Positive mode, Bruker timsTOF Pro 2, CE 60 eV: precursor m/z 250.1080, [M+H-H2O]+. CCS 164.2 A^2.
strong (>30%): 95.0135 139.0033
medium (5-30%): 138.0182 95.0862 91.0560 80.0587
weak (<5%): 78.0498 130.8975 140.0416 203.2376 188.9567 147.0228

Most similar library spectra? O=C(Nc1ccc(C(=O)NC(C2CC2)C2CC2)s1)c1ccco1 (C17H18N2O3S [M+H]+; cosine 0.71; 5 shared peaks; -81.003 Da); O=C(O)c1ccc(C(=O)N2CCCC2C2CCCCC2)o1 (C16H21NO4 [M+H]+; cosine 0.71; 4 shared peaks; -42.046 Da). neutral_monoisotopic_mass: 267.1107. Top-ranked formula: C13H17NO5. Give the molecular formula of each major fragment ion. 139.0033 C6H3O4+, 138.0182 C6H4NO3+, 95.0862 C7H11+, 95.0135 C5H3O2+, 91.0560 C7H7+. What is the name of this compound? 5-{[(2-hydroxycyclohexyl)methyl]carbamoyl}furan-2-carboxylic acid. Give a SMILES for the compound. O=C(O)c1ccc(C(=O)NCC2CCCCC2O)o1.
